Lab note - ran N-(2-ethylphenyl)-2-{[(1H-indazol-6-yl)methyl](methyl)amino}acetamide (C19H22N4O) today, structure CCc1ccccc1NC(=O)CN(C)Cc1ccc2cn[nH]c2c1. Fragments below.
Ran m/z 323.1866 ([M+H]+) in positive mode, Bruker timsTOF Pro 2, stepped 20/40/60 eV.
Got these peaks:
77.039 90 [C6H5+]; 103.055 40 [C8H7+]; 104.050 33 [C7H6N+]; 131.061 1000 [C8H7N2+]; 174.103 80 [C10H12N3+]; 193.134 74 [C11H17N2O+]; 252.150 41; 323.187 79 [C19H23N4O+]
